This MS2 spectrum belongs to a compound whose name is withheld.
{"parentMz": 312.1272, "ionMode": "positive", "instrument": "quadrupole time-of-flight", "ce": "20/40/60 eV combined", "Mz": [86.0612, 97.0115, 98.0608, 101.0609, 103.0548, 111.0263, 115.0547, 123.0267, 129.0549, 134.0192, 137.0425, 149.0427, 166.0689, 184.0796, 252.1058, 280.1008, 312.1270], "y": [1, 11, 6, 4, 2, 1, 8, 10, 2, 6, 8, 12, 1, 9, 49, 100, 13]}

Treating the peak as [M+H]+ leaves a neutral of 312.1272 - 1.0073 = 311.1199 Da.
35 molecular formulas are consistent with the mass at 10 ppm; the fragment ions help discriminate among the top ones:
C10H16F3N5O3 -1.9 ppm, 83%
C15H21NO4S +2.6 ppm, 100%
C9H22N5O3PS +5.9 ppm, 91%
C8H18FN7O3S +7.5 ppm, 99%
The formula C15H21NO4S best accounts for the observed fragments, at +2.6 ppm and RDBE 6.
Peak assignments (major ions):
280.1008 C14H18NO3S+, loss of methanol (CH4O)
252.1058 C13H18NO2S+, loss of C2H4O2
184.0796 C9H14NOS+, loss of C6H8O3
149.0427 C9H9S+, loss of C6H13NO4
137.0425 C8H9S+, loss of C7H13NO4
123.0267 C7H7S+, loss of C8H15NO4
97.0115 C5H5S+, loss of C10H17NO4
Hence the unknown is COC(=O)CCCC(=O)N1CC(CO)C(c2ccsc2)C1, corresponding to C15H21NO4S.
